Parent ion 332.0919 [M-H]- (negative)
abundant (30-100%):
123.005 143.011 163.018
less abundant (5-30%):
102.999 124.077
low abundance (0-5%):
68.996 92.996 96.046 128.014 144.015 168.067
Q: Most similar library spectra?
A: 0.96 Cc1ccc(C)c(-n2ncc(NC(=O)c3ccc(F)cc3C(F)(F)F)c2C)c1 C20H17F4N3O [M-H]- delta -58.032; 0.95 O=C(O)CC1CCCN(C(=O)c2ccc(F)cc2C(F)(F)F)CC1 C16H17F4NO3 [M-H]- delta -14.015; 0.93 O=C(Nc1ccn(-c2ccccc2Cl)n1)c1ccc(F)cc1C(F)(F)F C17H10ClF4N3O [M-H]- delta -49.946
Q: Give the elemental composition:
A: C15H15F4NO3
Q: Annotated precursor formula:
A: C15H14F4NO3-
Q: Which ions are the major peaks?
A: 163.018 C7H3F4-, 143.011 C7H2F3-, 123.005 C7HF2-
Q: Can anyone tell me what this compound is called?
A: 4-[4-fluoro-2-(trifluoromethyl)benzamido]cyclohexane-1-carboxylic acid
Q: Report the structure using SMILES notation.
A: O=C(NC1CCC(C(=O)O)CC1)c1ccc(F)cc1C(F)(F)F
Q: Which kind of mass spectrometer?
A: Bruker timsTOF Pro 2
Q: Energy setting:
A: 60 eV
Q: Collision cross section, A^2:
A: 169.4
